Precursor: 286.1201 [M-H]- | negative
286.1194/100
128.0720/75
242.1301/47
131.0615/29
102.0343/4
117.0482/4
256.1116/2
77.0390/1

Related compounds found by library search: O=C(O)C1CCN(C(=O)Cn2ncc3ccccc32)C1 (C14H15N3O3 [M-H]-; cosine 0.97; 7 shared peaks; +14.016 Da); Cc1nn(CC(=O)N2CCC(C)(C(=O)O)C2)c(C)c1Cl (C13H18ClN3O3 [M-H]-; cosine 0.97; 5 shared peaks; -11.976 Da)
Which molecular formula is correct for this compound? C15H17N3O3
Main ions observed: 242.1301 C14H16N3O-; 131.0615 C8H7N2-; 128.0720 C6H10NO2-
In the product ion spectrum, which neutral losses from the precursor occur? CO2 (carbon dioxide) to 242.1301
Can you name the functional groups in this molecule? carboxylic acid, amide, benzene ring, pyrrolidine, pyrazole
Propose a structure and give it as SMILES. CC1(C(=O)O)CCN(C(=O)Cn2ncc3ccccc32)C1
MS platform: Bruker timsTOF Pro 2
CE: stepped 20/40/60 eV
CCS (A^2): 168.8
